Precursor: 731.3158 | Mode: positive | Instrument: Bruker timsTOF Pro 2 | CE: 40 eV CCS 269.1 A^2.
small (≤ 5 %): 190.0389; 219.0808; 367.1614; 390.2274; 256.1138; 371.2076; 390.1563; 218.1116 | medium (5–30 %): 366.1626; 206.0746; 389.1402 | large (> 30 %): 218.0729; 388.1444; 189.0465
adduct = [2M+H]+
formula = C21H20FN3O2
fragments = 218.0729 C11H9FN3O+
groups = amide; benzene ring; pyrazole; aryl fluoride
name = 5-(4-fluorophenyl)-N-{[(2R,3S)-2-phenyloxolan-3-yl]methyl}-1H-pyrazole-3-carboxamide
smiles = O=C(NCC1CCOC1c1ccccc1)c1cc(-c2ccc(F)cc2)[nH]n1
